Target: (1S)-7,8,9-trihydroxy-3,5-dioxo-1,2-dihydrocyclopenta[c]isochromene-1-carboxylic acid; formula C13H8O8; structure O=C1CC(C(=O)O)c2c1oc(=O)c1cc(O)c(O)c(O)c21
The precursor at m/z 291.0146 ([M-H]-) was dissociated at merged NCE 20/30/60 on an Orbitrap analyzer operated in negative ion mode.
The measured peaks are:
Dominant:
247.024 [C12H7O6-]
Intermediate:
191.035 [C10H7O4-] / 291.014 [C13H7O8-] / 145.029 / 173.024 [C10H5O3-] / 190.027 [C10H6O4-] / 147.045 / 163.040 [C9H7O3-]
Minor:
119.050 / 135.045 / 219.029 [C11H7O5-] / 175.040 [C10H7O3-]
